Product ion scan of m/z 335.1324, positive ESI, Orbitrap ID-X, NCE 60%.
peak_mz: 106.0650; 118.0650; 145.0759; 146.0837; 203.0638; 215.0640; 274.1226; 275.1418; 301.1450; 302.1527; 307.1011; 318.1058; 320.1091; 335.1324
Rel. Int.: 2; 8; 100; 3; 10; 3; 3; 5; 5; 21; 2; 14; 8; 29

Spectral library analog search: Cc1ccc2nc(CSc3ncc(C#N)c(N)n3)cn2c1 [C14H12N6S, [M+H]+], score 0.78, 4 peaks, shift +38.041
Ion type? [M+H]+
Neutral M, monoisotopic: 334.1252
Provide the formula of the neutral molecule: C19H18N4S
Rings/DBs: 13
Canonical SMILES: Cc1ccc2nc(CSc3nc4c(cc3C#N)CCCC4)[nH]c2c1
